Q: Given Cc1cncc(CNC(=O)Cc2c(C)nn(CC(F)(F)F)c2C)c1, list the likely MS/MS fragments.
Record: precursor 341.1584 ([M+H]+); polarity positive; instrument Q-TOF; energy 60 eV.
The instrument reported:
77.0388 734 C6H5+
79.0544 500
82.0654 141
94.0656 158 C6H8N+
106.0655 981 C7H8N+
121.0764 265 C7H9N2+
124.0374 835
191.0801 999 C8H10F3N2+
CCS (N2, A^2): 169.3
